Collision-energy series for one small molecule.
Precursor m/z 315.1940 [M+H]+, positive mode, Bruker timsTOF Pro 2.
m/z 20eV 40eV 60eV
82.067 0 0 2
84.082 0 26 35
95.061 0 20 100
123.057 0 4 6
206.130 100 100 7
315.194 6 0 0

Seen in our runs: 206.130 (C11H16N3O+) tops the low-energy scan, 95.061 (C5H7N2+) tops the high-energy scan.
Q: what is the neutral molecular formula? C16H22N6O. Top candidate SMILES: Cn1nccc1CC(=O)N1CCCC1Cn1cc(C2CC2)nn1.
